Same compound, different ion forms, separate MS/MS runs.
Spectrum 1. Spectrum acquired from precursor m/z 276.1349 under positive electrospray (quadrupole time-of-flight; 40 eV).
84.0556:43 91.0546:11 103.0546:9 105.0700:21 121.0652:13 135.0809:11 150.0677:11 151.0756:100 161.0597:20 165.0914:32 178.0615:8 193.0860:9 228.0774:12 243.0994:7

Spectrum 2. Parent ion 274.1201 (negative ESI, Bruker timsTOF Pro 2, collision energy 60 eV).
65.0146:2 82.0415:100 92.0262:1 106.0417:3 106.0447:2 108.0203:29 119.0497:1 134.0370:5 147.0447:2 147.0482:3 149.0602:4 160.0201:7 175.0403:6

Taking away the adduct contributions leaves 275.1276 from 276.1349 as [M+H]+; 275.1274 from 274.1201 as [M-H]-.
formula	C14H17N3O3
fragments	from the [M-H]- precursor, 175.0403 C10H7O3-; 149.0602 C9H9O2-; 108.0203 C4H2N3O-; 82.0415 C3H4N3-
smiles	COc1cc(CCC(=O)Nc2cc[nH]n2)cc(OC)c1
